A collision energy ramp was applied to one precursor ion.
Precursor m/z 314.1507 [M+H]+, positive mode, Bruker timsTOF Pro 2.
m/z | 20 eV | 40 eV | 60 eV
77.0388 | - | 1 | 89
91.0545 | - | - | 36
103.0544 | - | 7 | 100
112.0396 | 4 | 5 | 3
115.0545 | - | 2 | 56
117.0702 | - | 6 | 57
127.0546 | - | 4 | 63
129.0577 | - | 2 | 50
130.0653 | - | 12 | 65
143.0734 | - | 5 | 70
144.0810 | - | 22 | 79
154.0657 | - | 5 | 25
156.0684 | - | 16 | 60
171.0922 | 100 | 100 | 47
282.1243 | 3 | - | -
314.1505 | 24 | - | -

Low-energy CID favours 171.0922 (C11H11N2+), whereas high-energy CID favours 103.0544 (C8H7+).
fragments	171.0922 C11H11N2+, 156.0684 C10H8N2+, 154.0657 C11H8N+, 144.0810 C10H10N+, 143.0734 C10H9N+, 130.0653 C9H8N+, 129.0577 C9H7N+, 103.0544 C8H7+
formula	C17H19N3O3
smiles	C1C(C(=O)NC(C)c2cccc(-n3cccn3)c2)C1C(=O)OC
name	methyl 2-({1-[3-(1H-pyrazol-1-yl)phenyl]ethyl}carbamoyl)cyclopropane-1-carboxylate
